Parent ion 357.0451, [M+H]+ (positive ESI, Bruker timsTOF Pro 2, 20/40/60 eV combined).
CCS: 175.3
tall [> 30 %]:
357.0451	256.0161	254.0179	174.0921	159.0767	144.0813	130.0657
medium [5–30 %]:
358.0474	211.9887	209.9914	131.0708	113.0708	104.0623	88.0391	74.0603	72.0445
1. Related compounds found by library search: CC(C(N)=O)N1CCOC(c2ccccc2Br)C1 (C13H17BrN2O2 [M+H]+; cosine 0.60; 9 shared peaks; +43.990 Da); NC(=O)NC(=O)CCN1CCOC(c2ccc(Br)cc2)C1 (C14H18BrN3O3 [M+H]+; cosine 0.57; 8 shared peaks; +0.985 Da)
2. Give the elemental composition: C14H17BrN2O4
3. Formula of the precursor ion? C14H18BrN2O4+
4. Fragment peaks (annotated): 174.0921 C11H12NO+, 159.0767 C6H11N2O3+, 130.0657 C9H8N+
5. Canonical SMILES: O=C(O)CNC(=O)CN1CCOC(c2ccccc2Br)C1
